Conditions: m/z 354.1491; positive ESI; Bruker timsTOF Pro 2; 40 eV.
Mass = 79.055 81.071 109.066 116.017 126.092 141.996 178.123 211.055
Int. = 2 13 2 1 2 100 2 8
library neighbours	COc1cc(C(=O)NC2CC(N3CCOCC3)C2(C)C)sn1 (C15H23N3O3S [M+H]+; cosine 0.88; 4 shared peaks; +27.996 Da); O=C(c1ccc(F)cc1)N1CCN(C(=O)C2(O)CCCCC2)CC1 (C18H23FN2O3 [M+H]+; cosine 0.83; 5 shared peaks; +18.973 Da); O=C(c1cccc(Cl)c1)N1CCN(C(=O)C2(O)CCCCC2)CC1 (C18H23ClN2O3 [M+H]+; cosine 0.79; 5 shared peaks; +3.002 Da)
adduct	[M+H]+
formula	C16H23N3O4S
smiles	N(C(=O)c1cc(OC)ns1)C1CC(NC(=O)C2CCCCC2O)C1
